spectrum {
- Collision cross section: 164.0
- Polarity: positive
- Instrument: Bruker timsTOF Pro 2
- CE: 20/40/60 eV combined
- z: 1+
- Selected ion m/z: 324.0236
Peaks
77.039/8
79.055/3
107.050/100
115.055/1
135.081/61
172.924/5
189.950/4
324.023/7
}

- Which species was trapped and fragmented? [M+H]+
- Mass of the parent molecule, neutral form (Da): 323.0157
- What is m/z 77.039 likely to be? C6H5+
- Neutral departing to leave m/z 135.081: C5H4BrNO2
- Molecular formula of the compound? C14H14BrNO3
- Substructure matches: amide; phenol; benzene ring; furan; aryl bromide
- What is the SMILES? CC(Cc1ccc(O)cc1)NC(=O)c1coc(Br)c1
